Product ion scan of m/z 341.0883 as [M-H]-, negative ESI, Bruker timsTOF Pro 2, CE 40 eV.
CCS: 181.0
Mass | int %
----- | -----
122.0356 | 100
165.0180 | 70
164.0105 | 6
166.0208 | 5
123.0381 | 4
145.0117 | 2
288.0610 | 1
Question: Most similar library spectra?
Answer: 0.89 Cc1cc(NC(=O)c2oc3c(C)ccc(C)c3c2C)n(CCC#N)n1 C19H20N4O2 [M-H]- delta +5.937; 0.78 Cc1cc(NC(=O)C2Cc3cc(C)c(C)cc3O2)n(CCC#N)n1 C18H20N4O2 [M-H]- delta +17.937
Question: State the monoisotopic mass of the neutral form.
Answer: 342.0951
Question: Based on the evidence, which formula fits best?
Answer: C17H15FN4OS
Question: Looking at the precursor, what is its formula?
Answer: C17H14FN4OS-
Question: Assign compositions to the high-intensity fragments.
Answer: 165.0180 C9H6FS-, 164.0105 C9H5FS-, 122.0356 C5H4N3O-
Question: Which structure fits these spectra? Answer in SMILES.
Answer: Cc1cc(NC(=O)c2sc3ccc(F)cc3c2C)n(CCC#N)n1
